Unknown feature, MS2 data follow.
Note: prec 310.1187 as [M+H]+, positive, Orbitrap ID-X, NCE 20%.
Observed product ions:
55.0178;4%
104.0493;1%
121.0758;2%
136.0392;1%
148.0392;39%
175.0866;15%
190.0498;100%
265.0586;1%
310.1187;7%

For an [M+H]+ ion, the uncharged species has mass 310.1187 - 1.0073 = 309.1114 Da.
20 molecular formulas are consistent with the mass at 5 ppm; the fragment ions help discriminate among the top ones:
C8H17FN7O3P -0.1 ppm, 75%
C17H15N3O3 +0.3 ppm, 99%
C9H17ClFN7O2 -0.7 ppm, 74%
C12H18F3N3OS -2.7 ppm, 65%
C14H16FN3O4 -3.4 ppm, 99%
Candidate C17H15N3O3 preferred (+0.3 ppm, RDBE 12); candidates such as C14H16FN3O4 achieve the same coverage only with more heteroatom kinds.
Formulas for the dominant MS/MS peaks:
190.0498 C10H8NO3+, loss of C7H8N2
175.0866 C10H11N2O+, loss of C7H5NO2
148.0392 C8H6NO2+, loss of C9H10N2O
55.0178 C3H3O+, loss of C14H13N3O2
Substructure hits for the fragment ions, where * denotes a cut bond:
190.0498 *C(=O)CCn1c(=O)oc2ccccc21
175.0866 *CCC(=O)NN=Cc1ccccc1
148.0392 *Cn1c(=O)oc2ccccc21
55.0178 *CCC(*)=O
Result: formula C17H15N3O3, SMILES O=C(CCn1c(=O)oc2ccccc21)NN=Cc1ccccc1
